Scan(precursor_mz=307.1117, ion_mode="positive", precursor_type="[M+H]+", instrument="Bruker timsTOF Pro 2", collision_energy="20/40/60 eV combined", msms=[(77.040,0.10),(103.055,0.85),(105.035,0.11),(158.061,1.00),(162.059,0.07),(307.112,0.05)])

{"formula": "C15H18N2O3S", "name": "3-{methyl[(5-phenyl-1,3-oxazol-2-yl)methyl]amino}-1lambda6-thiolane-1,1-dione", "smiles": "CN(Cc1ncc(-c2ccccc2)o1)C1CCS(=O)(=O)C1"}
